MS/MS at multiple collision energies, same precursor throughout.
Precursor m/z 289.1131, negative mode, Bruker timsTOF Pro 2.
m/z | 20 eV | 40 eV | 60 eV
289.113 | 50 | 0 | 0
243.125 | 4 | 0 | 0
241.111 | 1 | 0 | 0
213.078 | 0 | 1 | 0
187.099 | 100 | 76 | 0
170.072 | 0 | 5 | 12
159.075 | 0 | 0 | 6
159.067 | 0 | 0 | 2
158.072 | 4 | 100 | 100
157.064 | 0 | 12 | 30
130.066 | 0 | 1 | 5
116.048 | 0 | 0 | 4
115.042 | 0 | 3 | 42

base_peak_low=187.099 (C10H11N4-); base_peak_high=158.072 (C9H8N3-)
adduct: [M-H]-
fragments: 187.099 C10H11N4-; 170.072 C10H8N3-; 158.072 C9H8N3-
formula: C14H18N4OS
name: 2-(methylsulfanyl)-N-[2-(3-phenyl-1H-1,2,4-triazol-5-yl)ethyl]propanamide
smiles: CSC(C)C(=O)NCCc1nc(-c2ccccc2)n[nH]1
